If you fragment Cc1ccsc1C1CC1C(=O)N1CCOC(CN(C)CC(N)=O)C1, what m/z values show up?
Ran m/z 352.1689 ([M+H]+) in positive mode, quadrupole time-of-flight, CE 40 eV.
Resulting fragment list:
msms <- data.frame(mz_array = c(97.011, 100.076, 103.054, 127.087, 131.049, 132.057, 135.026, 137.042, 150.013, 165.037, 167.033, 188.140),
  intensity_array = c(55, 42, 70, 122, 246, 147, 65, 572, 195, 999, 75, 47))
